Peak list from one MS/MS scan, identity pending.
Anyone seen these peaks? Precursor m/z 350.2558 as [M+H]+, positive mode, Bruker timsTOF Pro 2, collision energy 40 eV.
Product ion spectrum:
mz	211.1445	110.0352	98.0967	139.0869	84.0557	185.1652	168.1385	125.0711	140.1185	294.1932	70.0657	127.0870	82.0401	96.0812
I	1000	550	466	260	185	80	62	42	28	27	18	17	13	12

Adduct [M+H]+ -> M = 350.2558 - 1.0073 = 349.2485 Da
Candidates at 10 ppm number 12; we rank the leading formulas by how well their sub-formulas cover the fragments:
C18H31N5O2 +2.1 ppm, 100%
C13H32ClN9 +4.6 ppm, 89%
C16H30F3N5 +9.1 ppm, 64%
Of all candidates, C18H31N5O2 explains the product ions best (+2.1 ppm, RDBE 6).
Going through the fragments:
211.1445 C11H19N2O2+, loss of C7H13N3
185.1652 C10H21N2O+, loss of C8H11N3O
168.1385 C10H18NO+, loss of C8H14N4O
139.0869 C7H11N2O+, loss of C11H21N3O
125.0711 C6H9N2O+, loss of C12H23N3O
110.0352 C4H4N3O+, loss of C14H28N2O
98.0967 C6H12N+, loss of C12H20N4O2
84.0557 C3H6N3+, loss of C15H26N2O2
Pieces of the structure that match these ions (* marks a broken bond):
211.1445 *C(=O)NC1CCN(CC2CCOC2)CC1
185.1652 *NC1CCN(CC2CCOC2)CC1
168.1385 *C1CCN(CC2CCOC2)CC1
139.0869 *CN1CCC(NC(*)=O)CC1
Everything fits 3-(1-tert-butyl-1H-pyrazol-5-yl)-1-{1-[(oxolan-3-yl)methyl]piperidin-4-yl}urea, C18H31N5O2, SMILES CC(C)(C)n1nccc1NC(=O)NC1CCN(CC2CCOC2)CC1.
